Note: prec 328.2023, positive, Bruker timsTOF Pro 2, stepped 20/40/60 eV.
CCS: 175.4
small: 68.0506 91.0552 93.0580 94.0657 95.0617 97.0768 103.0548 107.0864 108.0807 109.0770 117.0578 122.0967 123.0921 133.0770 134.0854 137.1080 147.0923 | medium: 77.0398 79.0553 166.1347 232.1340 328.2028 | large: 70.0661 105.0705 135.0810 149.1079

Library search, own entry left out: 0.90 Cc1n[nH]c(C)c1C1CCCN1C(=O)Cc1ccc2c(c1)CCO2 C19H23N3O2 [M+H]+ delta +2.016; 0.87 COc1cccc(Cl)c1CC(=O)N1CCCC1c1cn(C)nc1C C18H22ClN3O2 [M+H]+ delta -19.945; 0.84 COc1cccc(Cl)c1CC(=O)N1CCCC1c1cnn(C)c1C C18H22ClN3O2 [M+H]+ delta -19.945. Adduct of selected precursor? [M+H]+. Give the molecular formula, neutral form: C19H25N3O2. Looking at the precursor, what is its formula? C19H26N3O2+. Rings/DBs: 9. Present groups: amide; methoxy; benzene ring; pyrrolidine; pyrazole. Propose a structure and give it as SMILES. COc1ccc(C)cc1CC(=O)N1CCCC1c1c(C)n[nH]c1C.
